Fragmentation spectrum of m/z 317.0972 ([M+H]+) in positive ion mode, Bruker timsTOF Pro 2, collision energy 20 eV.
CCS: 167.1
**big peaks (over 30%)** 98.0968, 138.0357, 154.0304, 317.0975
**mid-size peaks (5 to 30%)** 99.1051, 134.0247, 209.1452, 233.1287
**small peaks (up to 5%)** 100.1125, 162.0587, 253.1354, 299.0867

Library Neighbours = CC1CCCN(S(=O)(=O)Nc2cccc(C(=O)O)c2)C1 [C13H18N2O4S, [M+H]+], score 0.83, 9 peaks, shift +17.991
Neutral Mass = 316.0893
Formula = C13H17FN2O4S
Precursor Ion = C13H18FN2O4S+
Fragments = 299.0867 C13H16FN2O3S+, 154.0304 C7H5FNO2+, 138.0357 C7H5FNO+, 100.1125 C6H14N+, 99.1051 C6H13N+, 98.0968 C6H12N+
Rdbe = 6
Groups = carboxylic acid; aniline nitrogen; sulfonamide; benzene ring; piperidine; aryl fluoride
Smiles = CC1CCN(S(=O)(=O)Nc2ccc(F)c(C(=O)O)c2)CC1
Name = 2-fluoro-5-{[(4-methylpiperidin-1-yl)sulfonyl]amino}benzoic acid
